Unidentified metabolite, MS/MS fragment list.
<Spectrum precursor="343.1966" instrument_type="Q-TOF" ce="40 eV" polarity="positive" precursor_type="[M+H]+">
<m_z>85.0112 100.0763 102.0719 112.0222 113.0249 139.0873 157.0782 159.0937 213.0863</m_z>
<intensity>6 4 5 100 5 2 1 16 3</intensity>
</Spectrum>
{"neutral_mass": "342.1890", "fragments": "159.0937 C7H12FN2O+; 102.0719 C5H9FN+; 100.0763 C5H10NO+", "formula": "C16H27FN4OS", "smiles": "Cc1ncsc1CN1CC(F)CC1CN(C)C(=O)N(C)C(C)C"}
